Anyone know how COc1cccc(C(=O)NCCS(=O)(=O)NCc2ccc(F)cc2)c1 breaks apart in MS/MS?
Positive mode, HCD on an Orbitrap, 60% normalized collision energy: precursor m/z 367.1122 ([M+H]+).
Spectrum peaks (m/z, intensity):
92.025 26
95.049 75
105.045 27
109.045 671
125.059 284
134.060 48
135.044 999
178.086 64
